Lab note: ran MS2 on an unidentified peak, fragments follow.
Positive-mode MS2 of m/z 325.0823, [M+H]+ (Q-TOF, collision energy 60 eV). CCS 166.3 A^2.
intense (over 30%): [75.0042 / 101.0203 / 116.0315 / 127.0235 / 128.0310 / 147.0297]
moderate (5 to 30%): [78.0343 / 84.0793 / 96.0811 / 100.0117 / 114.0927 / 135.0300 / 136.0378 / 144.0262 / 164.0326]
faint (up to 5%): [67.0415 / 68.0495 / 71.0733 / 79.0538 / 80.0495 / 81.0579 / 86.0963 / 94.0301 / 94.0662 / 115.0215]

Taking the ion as [M+H]+, the neutral mass is 325.0823 - 1.0073 = 324.0750 Da.
Of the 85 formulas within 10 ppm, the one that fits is C12H15F3N2O3S (-1.6 ppm, RDBE 5).
Fragment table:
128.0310 C6H4F2N+, loss of C6H12FNO3S
114.0927 C6H12NO+, loss of C6H4F3NO2S
96.0811 C6H10N+, loss of C6H6F3NO3S
84.0793 C5H10N+, loss of C7H6F3NO3S
81.0579 C5H7N+, loss of C7H9F3NO3S
80.0495 C5H6N+, loss of C7H10F3NO3S
79.0538 C6H7+, loss of C6H9F3N2O3S
78.0343 C5H4N+, loss of C7H12F3NO3S
67.0415 C4H5N+, loss of C8H11F3NO3S
Q: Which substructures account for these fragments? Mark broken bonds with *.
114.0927 *N1CC(C)OCC1C
80.0495 *c1ccc(*)nc1
78.0343 *c1ccc(*)nc1
Our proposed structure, CC1CN(S(=O)(=O)c2ccc(C(F)(F)F)nc2)C(C)CO1, matches the formula C12H15F3N2O3S.
Configuration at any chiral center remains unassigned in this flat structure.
